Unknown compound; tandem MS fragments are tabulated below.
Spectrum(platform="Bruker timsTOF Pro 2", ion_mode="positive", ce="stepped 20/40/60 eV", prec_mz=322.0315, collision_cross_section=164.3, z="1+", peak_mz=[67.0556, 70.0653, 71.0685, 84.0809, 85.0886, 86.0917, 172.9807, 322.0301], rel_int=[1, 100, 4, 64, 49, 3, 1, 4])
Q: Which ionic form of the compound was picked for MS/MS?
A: [M+H]+
Q: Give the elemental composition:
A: C12H13ClFNO4S
Q: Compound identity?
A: 2-chloro-5-[cyclopropyl(ethyl)sulfamoyl]-3-fluorobenzoic acid
Q: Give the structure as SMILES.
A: CCN(C1CC1)S(=O)(=O)c1cc(F)c(Cl)c(C(=O)O)c1
